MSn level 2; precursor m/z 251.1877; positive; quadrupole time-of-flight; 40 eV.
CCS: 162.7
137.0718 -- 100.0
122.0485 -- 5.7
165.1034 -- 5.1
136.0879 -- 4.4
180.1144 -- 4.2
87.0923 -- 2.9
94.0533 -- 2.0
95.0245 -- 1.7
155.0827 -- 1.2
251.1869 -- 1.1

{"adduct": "[M+H]+", "candidate_formulas": "C10H23FN4O2 (-0.3 ppm), C12H27ClN2O (-3.1 ppm), C13H22N4O (+4.2 ppm), C10H26N4OS (-9.2 ppm), C12H26O5 (+9.6 ppm); 6 CHNOPSFCl formulas within 10 ppm", "formula": "C13H22N4O", "smiles": "CCn1nc(C(C)C)cc1C(=O)N1CCNCC1"}
